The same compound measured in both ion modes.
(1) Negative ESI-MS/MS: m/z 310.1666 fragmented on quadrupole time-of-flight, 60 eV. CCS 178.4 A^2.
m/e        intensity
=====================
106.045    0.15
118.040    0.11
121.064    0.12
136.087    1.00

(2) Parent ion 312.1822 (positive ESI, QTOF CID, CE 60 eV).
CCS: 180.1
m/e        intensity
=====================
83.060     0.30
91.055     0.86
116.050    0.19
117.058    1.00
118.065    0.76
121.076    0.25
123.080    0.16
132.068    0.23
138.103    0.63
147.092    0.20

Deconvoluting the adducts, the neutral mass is 311.1739 from 310.1666 as [M-H]-, 311.1749 from 312.1822 as [M+H]+.
{"formula": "C17H21N5O", "fragments": "from the [M+H]+ precursor, 138.103 C7H12N3+, 121.076 C7H9N2+, 118.065 C8H8N+, 117.058 C8H7N+, 83.060 C4H7N2+", "smiles": "CCc1nc(C)cc(NC2CC(=O)N(C)C2c2cccnc2)n1", "name": "(4R,5S)-4-[(2-ethyl-6-methylpyrimidin-4-yl)amino]-1-methyl-5-(pyridin-3-yl)pyrrolidin-2-one"}
